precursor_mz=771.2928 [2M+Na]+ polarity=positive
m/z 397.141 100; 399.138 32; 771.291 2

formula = C19H23ClN4O2
instrument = Bruker timsTOF Pro 2
collision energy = 20 eV
ccs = 283.2
